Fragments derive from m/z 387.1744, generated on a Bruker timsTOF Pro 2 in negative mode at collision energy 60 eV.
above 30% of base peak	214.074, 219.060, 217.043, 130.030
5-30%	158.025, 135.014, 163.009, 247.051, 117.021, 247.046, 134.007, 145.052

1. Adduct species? [M-H]-
2. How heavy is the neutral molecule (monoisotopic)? 388.1821
3. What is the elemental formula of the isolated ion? C21H27N2O3S-
4. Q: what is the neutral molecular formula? C21H28N2O3S
5. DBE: 9
6. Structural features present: amide; lactam; thioether; benzene ring
7. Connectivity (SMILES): CCOC1CC(N(C)C(=O)c2ccc3c(c2)NC(=O)CS3)C12CCCCC2
